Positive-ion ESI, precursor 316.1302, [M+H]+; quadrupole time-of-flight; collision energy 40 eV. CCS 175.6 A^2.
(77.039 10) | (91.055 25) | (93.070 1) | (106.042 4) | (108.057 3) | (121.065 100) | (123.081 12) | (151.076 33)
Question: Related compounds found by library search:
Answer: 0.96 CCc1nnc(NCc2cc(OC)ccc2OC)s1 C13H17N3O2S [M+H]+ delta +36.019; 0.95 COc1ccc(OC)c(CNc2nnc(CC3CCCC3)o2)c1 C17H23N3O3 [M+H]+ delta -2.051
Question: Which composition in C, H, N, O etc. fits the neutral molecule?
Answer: C16H17N3O4
Question: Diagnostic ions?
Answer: 91.055 = benzyl/tropylium; 77.039 = phenyl
Question: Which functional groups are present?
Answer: methoxy; benzene ring; furan
Question: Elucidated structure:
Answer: COc1ccc(OC)c(CNc2nnc(-c3ccoc3C)o2)c1
